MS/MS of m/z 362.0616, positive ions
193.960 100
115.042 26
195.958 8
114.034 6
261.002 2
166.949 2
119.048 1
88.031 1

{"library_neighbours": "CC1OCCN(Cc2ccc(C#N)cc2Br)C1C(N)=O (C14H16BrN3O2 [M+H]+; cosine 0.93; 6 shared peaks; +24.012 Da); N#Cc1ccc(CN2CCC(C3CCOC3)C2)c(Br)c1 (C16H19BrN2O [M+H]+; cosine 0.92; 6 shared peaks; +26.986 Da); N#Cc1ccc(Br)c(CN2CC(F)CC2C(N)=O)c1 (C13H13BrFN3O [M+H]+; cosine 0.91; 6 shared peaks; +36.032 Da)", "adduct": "[M+H]+", "neutral_mass": "361.0538", "formula": "C15H16BrN5O", "name": "3-bromo-4-{[(2S,4R)-4-methoxy-2-(1H-1,2,4-triazol-5-yl)pyrrolidin-1-yl]methyl}benzonitrile", "smiles": "c1cc(C#N)cc(Br)c1CN1CC(OC)CC1c1ncn[nH]1", "instrument": "Bruker timsTOF Pro 2", "collision_energy": "60 eV", "ccs": "172.5"}
